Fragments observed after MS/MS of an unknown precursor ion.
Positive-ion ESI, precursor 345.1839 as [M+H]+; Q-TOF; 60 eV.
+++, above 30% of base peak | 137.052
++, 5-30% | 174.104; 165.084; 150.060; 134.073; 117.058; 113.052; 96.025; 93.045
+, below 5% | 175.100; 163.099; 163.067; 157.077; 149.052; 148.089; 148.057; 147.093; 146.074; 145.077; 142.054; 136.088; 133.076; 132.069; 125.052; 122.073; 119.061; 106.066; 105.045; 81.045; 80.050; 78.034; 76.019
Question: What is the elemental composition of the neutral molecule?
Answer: C17H21FN6O
Question: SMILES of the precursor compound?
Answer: CNC(=O)c1nc(C)c(C)c(N2CCC(Nc3ncccc3F)C2)n1
